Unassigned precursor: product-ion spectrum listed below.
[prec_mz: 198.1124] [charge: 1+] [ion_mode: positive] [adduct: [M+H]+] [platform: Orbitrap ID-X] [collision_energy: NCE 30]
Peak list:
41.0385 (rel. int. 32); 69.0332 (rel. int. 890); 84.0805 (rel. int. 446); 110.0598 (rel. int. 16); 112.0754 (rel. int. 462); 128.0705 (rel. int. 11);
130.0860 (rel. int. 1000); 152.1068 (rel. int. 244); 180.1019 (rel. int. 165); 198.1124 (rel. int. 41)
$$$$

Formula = C10H15NO3
Smiles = O=C(O)C1CCCN(C(=O)C2CC2)C1
